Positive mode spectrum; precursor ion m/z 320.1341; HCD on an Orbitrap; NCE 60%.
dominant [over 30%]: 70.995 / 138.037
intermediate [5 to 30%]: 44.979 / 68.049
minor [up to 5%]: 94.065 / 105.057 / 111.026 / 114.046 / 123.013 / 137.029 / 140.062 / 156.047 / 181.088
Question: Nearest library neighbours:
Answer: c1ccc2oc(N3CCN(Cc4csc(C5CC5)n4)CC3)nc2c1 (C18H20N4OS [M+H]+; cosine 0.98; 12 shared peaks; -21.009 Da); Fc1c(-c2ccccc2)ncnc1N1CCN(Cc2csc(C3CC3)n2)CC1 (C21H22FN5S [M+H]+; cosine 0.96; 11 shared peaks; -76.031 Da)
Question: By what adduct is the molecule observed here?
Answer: [M+H]+
Question: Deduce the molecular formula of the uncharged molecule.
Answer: C15H18FN5S
Question: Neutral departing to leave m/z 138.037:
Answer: C8H11FN4
